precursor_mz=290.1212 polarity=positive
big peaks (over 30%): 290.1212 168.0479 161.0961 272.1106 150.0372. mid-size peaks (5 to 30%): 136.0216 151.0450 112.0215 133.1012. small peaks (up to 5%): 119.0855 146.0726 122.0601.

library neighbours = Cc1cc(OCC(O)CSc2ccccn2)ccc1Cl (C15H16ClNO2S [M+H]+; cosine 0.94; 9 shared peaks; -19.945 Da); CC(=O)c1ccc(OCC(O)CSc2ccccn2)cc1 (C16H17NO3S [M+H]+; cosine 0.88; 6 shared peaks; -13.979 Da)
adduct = [M+H]+
formula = C16H19NO2S
fragments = 272.1106 C16H18NOS+; 168.0479 C8H10NOS+; 161.0961 C11H13O+; 151.0450 C8H9NS+; 150.0372 C8H8NS+; 136.0216 C7H6NS+; 133.1012 C10H13+; 112.0215 C5H6NS+
rdbe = 8
smiles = Cc1cccc(C)c1OCC(O)CSc1ccccn1
instrument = Orbitrap ID-X
collision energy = 20% (normalized)
